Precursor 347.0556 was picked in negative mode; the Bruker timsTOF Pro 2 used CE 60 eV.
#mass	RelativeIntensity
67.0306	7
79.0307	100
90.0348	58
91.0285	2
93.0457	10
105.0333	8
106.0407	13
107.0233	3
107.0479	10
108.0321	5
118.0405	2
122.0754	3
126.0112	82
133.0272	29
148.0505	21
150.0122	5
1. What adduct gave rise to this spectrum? [M-H]-
2. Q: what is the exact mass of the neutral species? 348.0625
3. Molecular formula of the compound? C15H13ClN4O4
4. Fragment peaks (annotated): 126.0112 C6H5ClN-, 90.0348 C6H4N-, 79.0307 C4H3N2-
5. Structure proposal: CN(CC(=O)Nc1ccccc1Cl)C(=O)c1cnc(C(=O)O)cn1
